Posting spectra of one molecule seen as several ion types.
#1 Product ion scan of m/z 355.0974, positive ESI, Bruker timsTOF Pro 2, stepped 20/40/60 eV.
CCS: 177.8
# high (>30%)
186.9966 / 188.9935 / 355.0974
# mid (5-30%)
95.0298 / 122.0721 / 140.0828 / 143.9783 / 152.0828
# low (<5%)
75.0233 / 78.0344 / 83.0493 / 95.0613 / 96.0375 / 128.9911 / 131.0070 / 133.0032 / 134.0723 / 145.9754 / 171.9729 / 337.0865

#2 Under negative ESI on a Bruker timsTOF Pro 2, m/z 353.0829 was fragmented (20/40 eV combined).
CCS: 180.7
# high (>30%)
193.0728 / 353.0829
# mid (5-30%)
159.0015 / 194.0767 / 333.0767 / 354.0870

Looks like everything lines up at 354.0901 from 355.0974 as [M+H]+; 354.0902 from 353.0829 as [M-H]- neutral.
State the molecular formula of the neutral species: C15H16ClFN4O3. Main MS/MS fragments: from the [M-H]- precursor, 333.0767 C15H14ClN4O3-, 193.0728 C8H9N4O2-, 159.0015 C7H5ClFO-. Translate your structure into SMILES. COc1cc(F)c(C(=O)NCC2CCOC2c2ncn[nH]2)c(Cl)c1. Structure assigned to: 2-chloro-6-fluoro-4-methoxy-N-{[(2S,3S)-2-(1H-1,2,4-triazol-5-yl)oxolan-3-yl]methyl}benzamide.
